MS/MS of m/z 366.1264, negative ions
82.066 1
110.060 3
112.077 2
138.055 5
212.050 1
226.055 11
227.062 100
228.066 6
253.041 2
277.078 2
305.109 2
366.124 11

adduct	[M-H]-
formula	C20H18FN3O3
groups	amide; lactam; benzene ring; aryl fluoride
smiles	O=C1CCCCC(C(=O)Nc2ccc3nc(-c4ccc(F)cc4)oc3c2)N1
instrument	Bruker timsTOF Pro 2
collision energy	40 eV
ccs	204.6
